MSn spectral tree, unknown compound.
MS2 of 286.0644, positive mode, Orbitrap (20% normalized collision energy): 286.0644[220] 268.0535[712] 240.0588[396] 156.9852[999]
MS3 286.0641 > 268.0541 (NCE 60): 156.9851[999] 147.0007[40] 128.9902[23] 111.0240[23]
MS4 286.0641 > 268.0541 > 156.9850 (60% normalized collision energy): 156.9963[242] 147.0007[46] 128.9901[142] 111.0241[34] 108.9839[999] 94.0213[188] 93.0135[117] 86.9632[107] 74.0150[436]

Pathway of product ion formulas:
C13H14ClFNO3+ -(H2O)-> C13H12ClFNO2+ -(C6H9NO)-> C7H3ClFO+
1. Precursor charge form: [M+H]+
2. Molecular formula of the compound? C13H13ClFNO3
3. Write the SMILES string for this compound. O=C(O)C1CCCN(C(=O)c2c(F)cccc2Cl)C1
